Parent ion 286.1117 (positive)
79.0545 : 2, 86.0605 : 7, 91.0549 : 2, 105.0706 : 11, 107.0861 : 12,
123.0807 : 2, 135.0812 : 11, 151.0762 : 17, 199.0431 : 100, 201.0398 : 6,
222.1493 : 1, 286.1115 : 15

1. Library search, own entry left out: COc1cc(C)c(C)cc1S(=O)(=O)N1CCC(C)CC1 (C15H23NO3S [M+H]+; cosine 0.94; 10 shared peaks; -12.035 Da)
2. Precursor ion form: [M+H]+
3. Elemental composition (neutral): C13H19NO4S
4. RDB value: 5
5. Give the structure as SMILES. O(C)c1cc(C)c(C)cc1S(=O)(=O)N1CCOCC1
6. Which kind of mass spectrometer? Bruker timsTOF Pro 2
7. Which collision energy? 20 eV
8. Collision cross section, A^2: 160.0
